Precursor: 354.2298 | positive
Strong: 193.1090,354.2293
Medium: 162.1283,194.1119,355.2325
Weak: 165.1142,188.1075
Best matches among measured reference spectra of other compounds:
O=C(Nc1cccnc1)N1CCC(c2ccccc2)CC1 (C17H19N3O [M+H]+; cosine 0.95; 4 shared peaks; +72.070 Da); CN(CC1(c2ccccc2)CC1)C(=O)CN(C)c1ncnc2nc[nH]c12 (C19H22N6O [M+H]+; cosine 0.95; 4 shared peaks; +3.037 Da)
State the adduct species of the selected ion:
[M+H]+
Top-ranked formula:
C20H27N5O
Fragment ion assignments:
193.1090 C9H13N4O+, 188.1075 C12H14NO+, 162.1283 C11H16N+
Structure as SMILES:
CCC1c2ccccc2CCN1C(=O)NCc1cc(C)nc(N(C)C)n1
Instrument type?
Bruker timsTOF Pro 2
Which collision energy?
20 eV
Collision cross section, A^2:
190.7
